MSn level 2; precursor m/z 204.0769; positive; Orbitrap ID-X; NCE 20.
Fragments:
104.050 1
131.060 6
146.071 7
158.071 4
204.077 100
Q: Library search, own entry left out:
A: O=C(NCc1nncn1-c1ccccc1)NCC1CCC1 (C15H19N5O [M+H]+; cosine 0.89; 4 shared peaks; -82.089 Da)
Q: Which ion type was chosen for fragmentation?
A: [M+H]+
Q: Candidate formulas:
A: C10H9N3O2 (+0.7 ppm), C7H13ClF3N (+3.8 ppm), C7H10FN3O3 (-4.9 ppm), C5H10ClN7 (+4.9 ppm); 5 CHNOPSFCl formulas within 5 ppm
Q: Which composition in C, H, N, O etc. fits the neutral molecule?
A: C10H9N3O2
Q: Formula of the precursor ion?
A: C10H10N3O2+
Q: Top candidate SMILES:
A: O=C(O)Cn1cnc(-c2ccccc2)n1
Q: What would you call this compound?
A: 2-(3-phenyl-1H-1,2,4-triazol-1-yl)acetic acid
